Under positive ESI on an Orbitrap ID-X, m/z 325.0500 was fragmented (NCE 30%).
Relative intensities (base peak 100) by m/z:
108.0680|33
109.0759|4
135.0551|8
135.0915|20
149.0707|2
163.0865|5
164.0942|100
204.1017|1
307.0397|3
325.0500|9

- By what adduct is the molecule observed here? [M+H]+
- What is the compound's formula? C15H14Cl2N2O2
- Common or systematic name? 2-(2,4-dichlorophenoxy)-N-(4-methylpyridin-2-yl)propanamide
- Candidate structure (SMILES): Cc1ccnc(NC(=O)C(C)Oc2ccc(Cl)cc2Cl)c1
